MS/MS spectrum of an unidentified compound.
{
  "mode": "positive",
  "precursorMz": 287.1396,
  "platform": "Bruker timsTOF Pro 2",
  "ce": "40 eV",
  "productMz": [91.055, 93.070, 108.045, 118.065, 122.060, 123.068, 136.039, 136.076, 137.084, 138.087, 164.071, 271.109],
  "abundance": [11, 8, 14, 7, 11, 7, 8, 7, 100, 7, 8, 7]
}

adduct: [M+H]+
formula: C16H18N2O3
smiles: CCCc1cc(C(=O)Nc2ccc(OC)cc2)cc(=O)[nH]1
name: N-(4-methoxyphenyl)-2-oxo-6-propyl-1,2-dihydropyridine-4-carboxamide
